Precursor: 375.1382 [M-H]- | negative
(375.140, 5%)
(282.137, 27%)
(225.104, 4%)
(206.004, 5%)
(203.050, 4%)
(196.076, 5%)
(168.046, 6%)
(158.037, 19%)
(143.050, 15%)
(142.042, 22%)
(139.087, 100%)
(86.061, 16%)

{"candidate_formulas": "C19H24N2O4S (-0.5 ppm), C9H26Cl2N10S (+4.0 ppm), C10H23F3N8S2 (+4.1 ppm), C18H29ClO4S (-5.4 ppm), C19H25ClN4S (-9.0 ppm); 107 CHNOPSFCl formulas within 10 ppm", "formula": "C19H24N2O4S", "fragments": "143.050 C10H7O-; 139.087 C7H11N2O-; 86.061 C4H8NO-", "groups": "amide, sulfonamide, benzene ring, pyrrolidine", "smiles": "C(C)Oc1ccc(S(=O)(=O)NC2CCN(C(=O)CC)C2)c2ccccc12", "instrument": "Bruker timsTOF Pro 2", "collision_energy": "40 eV", "ccs": "193.3"}
